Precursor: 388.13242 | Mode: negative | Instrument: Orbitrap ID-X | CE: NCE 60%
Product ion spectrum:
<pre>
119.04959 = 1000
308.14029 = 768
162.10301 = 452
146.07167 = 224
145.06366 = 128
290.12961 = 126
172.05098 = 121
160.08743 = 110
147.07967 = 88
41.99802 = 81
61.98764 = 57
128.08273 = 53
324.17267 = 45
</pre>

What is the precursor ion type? [M-H]-. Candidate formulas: C20H16FN7O (-0.9 ppm), C22H19F4NO (-1.5 ppm), C19H23N3O4S (-3.2 ppm); 56 CHNOPSFCl formulas within 5 ppm. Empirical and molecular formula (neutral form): C19H23N3O4S. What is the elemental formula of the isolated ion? C19H22N3O4S-. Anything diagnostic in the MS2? 41.99802 = cyanate. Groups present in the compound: amide, methoxy, aniline nitrogen, sulfonamide, benzene ring. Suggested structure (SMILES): O=S1(=O)N(C)c2cc(C)c(NC(=O)CCc3ccc(OC)cc3)cc2N1C.
